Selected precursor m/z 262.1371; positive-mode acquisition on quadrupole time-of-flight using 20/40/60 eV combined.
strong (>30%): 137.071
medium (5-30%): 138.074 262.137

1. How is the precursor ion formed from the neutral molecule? [M+H]+
2. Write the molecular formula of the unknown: C11H17F2N3O2
3. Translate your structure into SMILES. CC(O)(CNCc1cc2n(n1)CCCO2)C(F)F
